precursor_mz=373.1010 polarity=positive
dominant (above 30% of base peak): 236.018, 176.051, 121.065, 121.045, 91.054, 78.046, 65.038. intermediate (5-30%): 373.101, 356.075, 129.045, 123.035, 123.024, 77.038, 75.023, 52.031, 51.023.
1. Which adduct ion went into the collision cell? [M+H]+
2. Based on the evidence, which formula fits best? C19H17FN2O3S
3. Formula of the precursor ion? C19H18FN2O3S+
4. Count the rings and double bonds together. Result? 12
5. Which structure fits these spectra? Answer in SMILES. COc1cccc(CNC(=O)CSc2ncc(-c3ccc(F)cc3)o2)c1
6. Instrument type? Orbitrap ID-X, MSn scans merged into one pseudo-MS2
7. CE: NCE 20/30/40/60 merged
